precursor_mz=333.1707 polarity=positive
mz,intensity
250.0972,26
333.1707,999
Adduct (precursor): [M+H]+
Calculate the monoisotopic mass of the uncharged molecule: 332.1637
Determine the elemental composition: C20H20N4O
Hydrogen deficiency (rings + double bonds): 13
What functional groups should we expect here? benzene ring, pyridine, indole
Structure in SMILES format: CCCCc1nnc(-c2cc3ccccc3n2Cc2ccccn2)o1
Which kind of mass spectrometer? Orbitrap ID-X
Energy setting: 20% (normalized)
